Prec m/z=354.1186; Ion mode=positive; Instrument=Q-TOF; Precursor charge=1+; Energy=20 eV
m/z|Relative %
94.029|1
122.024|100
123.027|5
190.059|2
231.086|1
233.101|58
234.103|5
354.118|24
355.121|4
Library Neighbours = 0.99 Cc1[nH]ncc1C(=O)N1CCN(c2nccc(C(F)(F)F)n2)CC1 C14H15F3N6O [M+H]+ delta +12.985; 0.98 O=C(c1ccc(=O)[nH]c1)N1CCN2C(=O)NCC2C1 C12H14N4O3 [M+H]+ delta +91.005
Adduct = [M+H]+
Candidate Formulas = C10H20FN7O2S2 (+2.6 ppm), C15H14F3N5O2 (+3.9 ppm), C11H21FN5O3PS (+7.5 ppm); 81 CHNOPSFCl formulas within 10 ppm
Formula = C15H14F3N5O2
Rdbe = 10
Smiles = O=C(c1ccc(=O)[nH]c1)N1CCN(c2nccc(C(F)(F)F)n2)CC1
